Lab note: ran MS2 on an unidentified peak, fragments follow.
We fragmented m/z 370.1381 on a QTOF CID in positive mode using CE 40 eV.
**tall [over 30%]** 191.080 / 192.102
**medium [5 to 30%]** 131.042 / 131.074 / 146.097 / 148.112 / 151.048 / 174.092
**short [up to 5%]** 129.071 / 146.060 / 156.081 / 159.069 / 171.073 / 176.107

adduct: [M+H]+
formula: C17H18F3N3O3
groups: carboxylic acid, amide, benzene ring, pyrazole, trifluoromethyl
smiles: Cc1cn(C(C)(C)C(=O)Nc2cccc(CC(=O)O)c2)nc1C(F)(F)F
